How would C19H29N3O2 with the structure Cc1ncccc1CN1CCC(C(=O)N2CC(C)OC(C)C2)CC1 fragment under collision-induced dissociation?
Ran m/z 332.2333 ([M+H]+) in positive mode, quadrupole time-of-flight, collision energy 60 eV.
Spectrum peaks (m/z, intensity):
strong (>30%): 106.0660
medium (5-30%): 77.0398 79.0555 82.0667 93.0584 108.0817
weak (<5%): 78.0348 84.0820 98.0974 112.0765
Collision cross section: 184.8
